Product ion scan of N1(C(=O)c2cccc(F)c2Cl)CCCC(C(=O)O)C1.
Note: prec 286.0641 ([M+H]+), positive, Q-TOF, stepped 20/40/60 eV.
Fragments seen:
- Major (> 30 %): 128.9907 [C6H3ClF+] / 156.9868 [C7H3ClFO+]
- Moderate (5–30 %): 108.9845 / 240.0592 [C12H12ClFNO+] / 268.0539 [C13H12ClFNO2+] / 286.0647 [C13H14ClFNO3+]
